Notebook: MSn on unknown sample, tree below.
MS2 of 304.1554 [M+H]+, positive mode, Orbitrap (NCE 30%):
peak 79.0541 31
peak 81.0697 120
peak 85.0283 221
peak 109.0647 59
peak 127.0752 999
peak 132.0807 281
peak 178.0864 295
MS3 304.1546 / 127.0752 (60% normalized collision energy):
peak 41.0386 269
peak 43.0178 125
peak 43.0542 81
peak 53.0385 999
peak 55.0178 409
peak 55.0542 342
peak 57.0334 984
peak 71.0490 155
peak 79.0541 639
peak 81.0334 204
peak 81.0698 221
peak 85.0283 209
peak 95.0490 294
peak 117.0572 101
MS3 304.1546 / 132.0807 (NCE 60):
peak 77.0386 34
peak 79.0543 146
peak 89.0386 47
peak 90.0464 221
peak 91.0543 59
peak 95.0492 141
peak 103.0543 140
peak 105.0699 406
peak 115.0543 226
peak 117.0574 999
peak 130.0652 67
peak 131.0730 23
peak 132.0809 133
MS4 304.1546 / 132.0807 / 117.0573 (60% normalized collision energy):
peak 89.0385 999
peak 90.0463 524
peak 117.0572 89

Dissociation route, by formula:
C17H22NO4+, minus C10H11NO2 gives C7H11O2+
C17H22NO4+, minus C8H12O4 gives C9H10N+, minus CH3 gives C8H7N+
Q: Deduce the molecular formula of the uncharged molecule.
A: C17H21NO4
Q: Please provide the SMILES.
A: O=C(O)C1c2ccccc2CCN1C(=O)CCC1CCCO1
